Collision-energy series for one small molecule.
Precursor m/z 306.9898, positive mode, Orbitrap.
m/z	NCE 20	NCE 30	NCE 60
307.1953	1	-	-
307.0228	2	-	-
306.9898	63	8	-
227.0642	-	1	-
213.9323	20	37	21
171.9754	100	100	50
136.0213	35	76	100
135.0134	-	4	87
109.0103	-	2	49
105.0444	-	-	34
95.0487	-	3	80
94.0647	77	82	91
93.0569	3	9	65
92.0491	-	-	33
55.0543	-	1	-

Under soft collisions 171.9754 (C6H7BrN+) leads; under hard collisions 136.0213 (C7H6NS+) leads.
Ion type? [M+H]+
Fragmentation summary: 213.9323 C7H5BrNS+; 171.9754 C6H7BrN+; 136.0213 C7H6NS+; 135.0134 C7H5NS+; 94.0647 C6H8N+; 93.0569 C6H7N+; 92.0491 C6H6N+
Give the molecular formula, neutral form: C13H11BrN2S
Compound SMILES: S=C(Nc1ccccc1)Nc1ccccc1Br
